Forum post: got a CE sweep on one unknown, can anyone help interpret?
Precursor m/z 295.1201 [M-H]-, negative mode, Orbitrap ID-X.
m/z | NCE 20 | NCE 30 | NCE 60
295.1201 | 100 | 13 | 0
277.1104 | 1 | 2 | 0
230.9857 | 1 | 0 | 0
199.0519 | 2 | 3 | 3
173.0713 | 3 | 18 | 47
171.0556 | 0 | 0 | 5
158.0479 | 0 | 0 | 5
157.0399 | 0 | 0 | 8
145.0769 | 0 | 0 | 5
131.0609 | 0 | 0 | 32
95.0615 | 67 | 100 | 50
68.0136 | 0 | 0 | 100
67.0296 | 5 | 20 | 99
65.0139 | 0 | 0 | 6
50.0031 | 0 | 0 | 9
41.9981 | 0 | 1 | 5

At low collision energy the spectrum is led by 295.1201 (C16H15N4O2-); at high energy, 68.0136 (C3H2NO-) takes over.
Empirical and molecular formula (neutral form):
C16H16N4O2
Inferred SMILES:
CCn1cc(C(=O)Nc2cc(-c3ncco3)ccc2C)cn1
